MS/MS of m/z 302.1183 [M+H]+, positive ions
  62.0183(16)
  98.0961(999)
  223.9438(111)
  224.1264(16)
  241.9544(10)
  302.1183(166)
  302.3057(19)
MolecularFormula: C13H15N7S. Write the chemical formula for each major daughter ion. 98.0961 C6H12N+. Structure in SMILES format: n1nc(CN2CCCCC2)n2nc(-c3cnccn3)sc12. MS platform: Orbitrap ID-X. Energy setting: NCE 15%.
